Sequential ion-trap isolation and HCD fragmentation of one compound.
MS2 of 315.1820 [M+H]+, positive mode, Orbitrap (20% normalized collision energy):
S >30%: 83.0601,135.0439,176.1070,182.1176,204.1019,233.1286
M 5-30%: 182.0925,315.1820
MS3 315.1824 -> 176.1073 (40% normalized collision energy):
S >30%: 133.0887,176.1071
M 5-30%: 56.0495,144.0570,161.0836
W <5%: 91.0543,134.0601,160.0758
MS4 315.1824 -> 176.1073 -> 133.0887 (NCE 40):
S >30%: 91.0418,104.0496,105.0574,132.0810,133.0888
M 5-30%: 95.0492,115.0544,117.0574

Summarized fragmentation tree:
C17H23N4O2+ -(C6H9N3O)-> C11H14NO+ -(C2H3O)-> C9H11N+
1. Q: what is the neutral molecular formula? C17H22N4O2
2. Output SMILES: COc1cccc(C2CCCN2C(=O)NCc2cnn(C)c2)c1
